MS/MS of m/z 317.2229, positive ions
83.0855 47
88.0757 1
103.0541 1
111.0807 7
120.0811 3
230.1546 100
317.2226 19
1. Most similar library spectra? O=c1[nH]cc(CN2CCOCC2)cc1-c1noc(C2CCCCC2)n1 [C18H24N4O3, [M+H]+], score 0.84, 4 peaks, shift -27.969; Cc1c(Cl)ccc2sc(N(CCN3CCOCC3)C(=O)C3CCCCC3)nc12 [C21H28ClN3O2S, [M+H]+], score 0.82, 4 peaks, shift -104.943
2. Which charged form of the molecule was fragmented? [M+H]+
3. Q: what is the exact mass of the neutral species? 316.2151
4. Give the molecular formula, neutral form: C19H28N2O2
5. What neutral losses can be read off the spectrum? C4H9NO (morpholine) to 230.1546
6. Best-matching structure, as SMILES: CCC1(C(=O)NCC(c2ccccc2)N2CCOCC2)CCC1
7. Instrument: Bruker timsTOF Pro 2
8. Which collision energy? stepped 20/40/60 eV
9. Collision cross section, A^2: 178.4
